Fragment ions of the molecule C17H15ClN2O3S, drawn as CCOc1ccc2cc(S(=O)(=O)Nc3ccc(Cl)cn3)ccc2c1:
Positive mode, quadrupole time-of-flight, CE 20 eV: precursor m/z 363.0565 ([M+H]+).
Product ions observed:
s (30-100%): m/z 171.081 [C12H11O+] 172.088 235.043 [C12H11O3S+] 363.057 [C17H16ClN2O3S+]
m (5-30%): m/z 187.076 297.079 299.086 [C16H15N2O2S+]
Ion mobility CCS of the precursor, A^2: 181.0
